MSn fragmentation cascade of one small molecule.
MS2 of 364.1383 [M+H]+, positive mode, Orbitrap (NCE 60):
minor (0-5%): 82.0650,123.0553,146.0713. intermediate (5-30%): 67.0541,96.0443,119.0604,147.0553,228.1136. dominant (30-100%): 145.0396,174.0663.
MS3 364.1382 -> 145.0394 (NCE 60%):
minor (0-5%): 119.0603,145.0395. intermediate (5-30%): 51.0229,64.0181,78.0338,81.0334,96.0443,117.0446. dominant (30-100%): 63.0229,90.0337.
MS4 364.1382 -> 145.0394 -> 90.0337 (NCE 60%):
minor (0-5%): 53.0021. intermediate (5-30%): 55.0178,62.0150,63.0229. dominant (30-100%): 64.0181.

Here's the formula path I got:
C17H17F3N5O+ -(C9H12F3N3)-> C8H5N2O+ -(C2HNO)-> C6H4N+
1. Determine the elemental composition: C17H16F3N5O
2. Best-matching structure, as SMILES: O=C(c1cnc2ccccn12)N1CCC(n2ccc(C(F)(F)F)n2)CC1
